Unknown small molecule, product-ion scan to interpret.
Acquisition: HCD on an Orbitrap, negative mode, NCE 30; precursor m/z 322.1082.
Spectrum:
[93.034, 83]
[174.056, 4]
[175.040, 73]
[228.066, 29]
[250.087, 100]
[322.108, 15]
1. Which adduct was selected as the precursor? [M-H]-
2. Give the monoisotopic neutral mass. 323.1158
3. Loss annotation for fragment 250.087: C3H4O2
4. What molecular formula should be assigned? C19H17NO4
5. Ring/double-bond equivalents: 12
6. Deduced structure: Cc1cc(=O)oc2cc(NC(=O)C(C)Oc3ccccc3)ccc12
